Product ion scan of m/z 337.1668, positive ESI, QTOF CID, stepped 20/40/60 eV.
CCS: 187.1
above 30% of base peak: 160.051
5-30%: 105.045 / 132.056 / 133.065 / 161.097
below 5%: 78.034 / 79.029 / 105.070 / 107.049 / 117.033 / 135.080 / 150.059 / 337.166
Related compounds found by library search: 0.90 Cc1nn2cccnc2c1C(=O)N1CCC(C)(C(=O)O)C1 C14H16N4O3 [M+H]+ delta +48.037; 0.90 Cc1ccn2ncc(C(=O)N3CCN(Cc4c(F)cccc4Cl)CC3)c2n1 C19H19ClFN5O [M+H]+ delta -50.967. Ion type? [M+H]+. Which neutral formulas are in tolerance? C10H22FN8O2P (+2.3 ppm), C19H20N4O2 (+2.7 ppm), C11H24F4N4OS (-3.5 ppm), C16H26F2O3S (+7.3 ppm); 43 CHNOPSFCl formulas within 10 ppm. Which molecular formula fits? C19H20N4O2. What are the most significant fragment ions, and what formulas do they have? 161.097 C11H13O+, 160.051 C8H6N3O+, 133.065 C9H9O+, 132.056 C7H6N3+. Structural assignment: CCOc1ccc(C2CC2NC(=O)c2c(C)nn3cccnc23)cc1.
